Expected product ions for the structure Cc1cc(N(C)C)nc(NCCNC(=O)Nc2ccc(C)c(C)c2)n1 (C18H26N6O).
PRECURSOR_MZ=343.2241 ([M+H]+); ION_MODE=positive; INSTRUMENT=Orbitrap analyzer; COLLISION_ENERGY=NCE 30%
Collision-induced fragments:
strong (>30%): 196.1557 [C9H18N5+] 222.1350 [C10H16N5O+]
medium (5-30%): 179.1291 [C9H15N4+] 343.2238 [C18H27N6O+]
weak (<5%): 191.1179 [C11H15N2O+]
